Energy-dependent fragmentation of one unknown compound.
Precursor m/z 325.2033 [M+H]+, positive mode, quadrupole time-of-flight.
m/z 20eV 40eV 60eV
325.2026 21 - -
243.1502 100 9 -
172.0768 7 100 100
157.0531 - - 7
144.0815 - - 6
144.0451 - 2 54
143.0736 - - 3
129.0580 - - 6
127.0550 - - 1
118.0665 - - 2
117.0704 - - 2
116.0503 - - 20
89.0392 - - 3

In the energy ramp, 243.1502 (C15H19N2O+) starts as the base peak and 172.0768 (C11H10NO+) ends as it.
Q: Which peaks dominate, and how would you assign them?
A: 243.1502 C15H19N2O+; 172.0768 C11H10NO+; 144.0451 C9H6NO+; 116.0503 C8H6N+
Q: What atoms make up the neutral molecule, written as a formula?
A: C19H24N4O
Q: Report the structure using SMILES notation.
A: c1(C)nccn1CC(C)CNC(=O)c1cn(CC)c2ccccc12
